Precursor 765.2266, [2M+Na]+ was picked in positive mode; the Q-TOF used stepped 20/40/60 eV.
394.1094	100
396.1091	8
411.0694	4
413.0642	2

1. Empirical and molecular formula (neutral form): C20H21NO4S
2. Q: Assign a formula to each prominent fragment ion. 394.1094 C20H21NNaO4S+
